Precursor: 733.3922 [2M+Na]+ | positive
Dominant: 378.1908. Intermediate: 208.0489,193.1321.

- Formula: C19H25N5O2
- Substructures: tertiary amine, urea, benzene ring, piperazine, pyrazole
- Report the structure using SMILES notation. O=C(Nc1ccn(-c2ccccc2)n1)N1CCN(CC2CCOC2)CC1
- MS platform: Bruker timsTOF Pro 2
- Collision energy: 20/40/60 eV combined
- Collision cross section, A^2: 283.6
